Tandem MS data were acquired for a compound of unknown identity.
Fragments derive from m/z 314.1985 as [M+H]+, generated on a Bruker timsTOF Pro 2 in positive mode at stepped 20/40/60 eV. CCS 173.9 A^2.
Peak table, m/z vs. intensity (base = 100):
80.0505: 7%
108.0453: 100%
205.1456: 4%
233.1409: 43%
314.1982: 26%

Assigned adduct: [M+H]+. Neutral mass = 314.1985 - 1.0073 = 313.1912 Da.
10 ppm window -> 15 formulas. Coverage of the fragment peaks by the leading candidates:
C14H24FN5O2 -0.6 ppm, 100%
C15H28N3O2P -2.2 ppm, 100%
C16H28ClN3O -2.8 ppm, 100%
C17H23N5O +3.1 ppm, 100%
Tie-break: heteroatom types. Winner C17H23N5O (+3.1 ppm, RDBE 9); runner-up C14H24FN5O2 needs more element kinds.
Formulas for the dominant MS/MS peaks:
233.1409 C12H17N4O+, loss of C5H7N
205.1456 C11H17N4+, loss of C6H7NO
108.0453 C6H6NO+, loss of C11H18N4
80.0505 C5H6N+, loss of C12H18N4O
Proposed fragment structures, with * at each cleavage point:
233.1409 *C(=O)N1CCN(c2cc(C3(C)CC3)n[nH]2)CC1
205.1456 *N1CCN(c2cc(C3(C)CC3)n[nH]2)CC1
108.0453 *C(=O)c1cccn1C
80.0505 *c1cccn1C
Record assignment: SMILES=Cn1cccc1C(=O)N1CCN(c2cc(C3(C)CC3)n[nH]2)CC1; formula=C17H23N5O
